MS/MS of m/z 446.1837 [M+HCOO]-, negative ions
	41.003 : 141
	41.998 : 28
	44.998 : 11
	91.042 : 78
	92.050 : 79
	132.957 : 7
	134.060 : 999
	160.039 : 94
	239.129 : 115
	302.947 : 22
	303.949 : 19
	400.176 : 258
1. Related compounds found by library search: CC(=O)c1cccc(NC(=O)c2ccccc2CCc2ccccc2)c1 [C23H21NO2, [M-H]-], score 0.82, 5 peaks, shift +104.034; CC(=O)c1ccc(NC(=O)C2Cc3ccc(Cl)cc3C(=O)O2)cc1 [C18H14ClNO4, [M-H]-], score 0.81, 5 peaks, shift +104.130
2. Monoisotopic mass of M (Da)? 401.1852
3. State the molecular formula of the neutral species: C23H23N5O2
4. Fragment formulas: 400.176 C23H22N5O2-, 92.050 C6H6N-, 41.003 C2HO-
5. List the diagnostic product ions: 41.998 = cyanate
6. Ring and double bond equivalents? 15
7. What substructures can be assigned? ketone, urea, benzene ring, pyrrolidine
8. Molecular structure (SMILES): c1cc(NC(=O)Nc2cccc(-c3ccc(N4CCCC4)nn3)c2)cc(C(C)=O)c1
9. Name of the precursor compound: 3-(3-ACETYLPHENYL)-1-{3-[6-(PYRROLIDIN-1-YL)PYRIDAZIN-3-YL]PHENYL}UREA
10. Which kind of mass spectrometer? Orbitrap ID-X, MSn scans merged into one pseudo-MS2
11. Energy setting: merged NCE 15/20/40/60
